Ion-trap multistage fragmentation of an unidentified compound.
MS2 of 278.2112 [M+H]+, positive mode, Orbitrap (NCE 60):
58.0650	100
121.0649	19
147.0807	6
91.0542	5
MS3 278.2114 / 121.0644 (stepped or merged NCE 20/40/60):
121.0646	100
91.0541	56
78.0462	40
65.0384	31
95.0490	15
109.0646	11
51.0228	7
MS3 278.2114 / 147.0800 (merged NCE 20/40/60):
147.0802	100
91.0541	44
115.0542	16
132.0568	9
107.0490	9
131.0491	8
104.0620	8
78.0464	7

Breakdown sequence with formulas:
C17H28NO2+, minus C9H19NO gives C8H9O+
C17H28NO2+, minus C7H17NO gives C10H11O+
Question: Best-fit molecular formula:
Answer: C17H27NO2
Question: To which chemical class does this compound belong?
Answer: Anisoles
Question: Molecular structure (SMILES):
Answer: COc1ccc(C(CN(C)C)C2(O)CCCCC2)cc1
Question: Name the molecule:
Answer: venlafaxine
